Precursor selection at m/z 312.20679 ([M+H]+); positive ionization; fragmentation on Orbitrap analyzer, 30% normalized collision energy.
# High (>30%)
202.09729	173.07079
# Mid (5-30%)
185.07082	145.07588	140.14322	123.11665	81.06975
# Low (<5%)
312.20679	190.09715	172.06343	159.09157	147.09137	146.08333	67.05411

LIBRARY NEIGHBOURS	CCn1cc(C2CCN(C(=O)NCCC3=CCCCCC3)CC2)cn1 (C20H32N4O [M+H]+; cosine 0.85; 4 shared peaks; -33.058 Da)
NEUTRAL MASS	311.1998
FORMULA	C19H25N3O
FRAGMENTS	202.09729 C11H12N3O+; 173.07079 C10H9N2O+; 140.14322 C9H18N+
SMILES	Cn1ccc2ccc(NC(=O)N3CC4CCCCCCC43)cc21
